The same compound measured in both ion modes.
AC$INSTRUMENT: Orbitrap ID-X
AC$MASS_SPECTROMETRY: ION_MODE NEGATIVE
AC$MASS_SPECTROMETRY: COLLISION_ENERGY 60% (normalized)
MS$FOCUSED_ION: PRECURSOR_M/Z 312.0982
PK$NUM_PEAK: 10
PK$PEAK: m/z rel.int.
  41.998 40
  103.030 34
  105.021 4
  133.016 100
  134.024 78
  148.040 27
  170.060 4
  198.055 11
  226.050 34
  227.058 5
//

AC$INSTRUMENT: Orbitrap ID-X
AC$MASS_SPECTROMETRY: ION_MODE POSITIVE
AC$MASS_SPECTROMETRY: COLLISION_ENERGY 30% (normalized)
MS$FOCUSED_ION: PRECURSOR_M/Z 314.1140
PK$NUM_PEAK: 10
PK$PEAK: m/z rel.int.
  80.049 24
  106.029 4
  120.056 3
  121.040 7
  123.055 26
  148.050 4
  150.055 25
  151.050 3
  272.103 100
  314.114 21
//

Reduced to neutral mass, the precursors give 313.1055 from 312.0982 as [M-H]-, 313.1067 from 314.1140 as [M+H]+.
{"formula": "C16H15N3O4", "fragments": "from the [M-H]- precursor, 148.040 C8H6NO2-; 105.021 C6H3NO-; 103.030 C6H3N2-; 41.998 CNO-", "smiles": "COc1cc(C=NNC(=O)c2ccncc2)ccc1OC(C)=O"}
